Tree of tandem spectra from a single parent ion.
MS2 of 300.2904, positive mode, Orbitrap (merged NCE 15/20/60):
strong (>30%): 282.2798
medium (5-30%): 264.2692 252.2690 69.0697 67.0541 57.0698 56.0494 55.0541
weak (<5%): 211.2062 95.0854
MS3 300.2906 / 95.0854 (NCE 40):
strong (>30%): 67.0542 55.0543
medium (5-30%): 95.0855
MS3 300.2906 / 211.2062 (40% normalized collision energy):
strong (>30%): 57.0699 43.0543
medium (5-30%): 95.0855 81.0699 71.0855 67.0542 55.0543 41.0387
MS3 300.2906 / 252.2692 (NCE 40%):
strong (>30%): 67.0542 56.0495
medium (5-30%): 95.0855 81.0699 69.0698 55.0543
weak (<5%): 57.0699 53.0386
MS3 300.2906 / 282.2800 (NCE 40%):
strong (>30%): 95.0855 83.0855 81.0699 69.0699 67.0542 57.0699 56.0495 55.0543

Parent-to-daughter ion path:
C18H38NO2+, minus C11H27NO2 gives C7H11+
C18H38NO2+, minus C4H11NO gives C14H27O+
C18H38NO2+, minus CH4O2 gives C17H34N+
C18H38NO2+, minus H2O gives C18H36NO+
1. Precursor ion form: [M+H]+
2. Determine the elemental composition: C18H37NO2
3. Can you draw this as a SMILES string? CCCCCCCCCCCCCC=CC(O)C(N)CO
4. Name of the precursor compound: sphingosine
